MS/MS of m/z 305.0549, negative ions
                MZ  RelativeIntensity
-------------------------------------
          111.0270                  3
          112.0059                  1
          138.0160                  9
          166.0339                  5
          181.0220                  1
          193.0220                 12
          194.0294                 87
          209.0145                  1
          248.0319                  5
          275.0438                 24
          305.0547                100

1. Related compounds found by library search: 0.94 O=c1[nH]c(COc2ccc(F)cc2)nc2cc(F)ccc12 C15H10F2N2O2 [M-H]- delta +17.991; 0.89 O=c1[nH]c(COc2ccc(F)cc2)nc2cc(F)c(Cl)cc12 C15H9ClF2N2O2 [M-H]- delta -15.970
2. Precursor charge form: [M-H]-
3. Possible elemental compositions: C15H9F3N2O2 (+1.8 ppm), C12H16ClFN2O2S (+5.5 ppm), C11H16Cl2N4O2 (-9.3 ppm); 77 CHNOPSFCl formulas within 10 ppm
4. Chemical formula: C15H9F3N2O2
5. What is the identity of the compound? 6,7-difluoro-2-[(4-fluorophenoxy)methyl]-3,4-dihydroquinazolin-4-one
6. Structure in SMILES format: O=c1[nH]c(COc2ccc(F)cc2)nc2cc(F)c(F)cc12
7. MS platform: Bruker timsTOF Pro 2
8. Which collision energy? 20/40/60 eV combined
9. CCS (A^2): 163.6
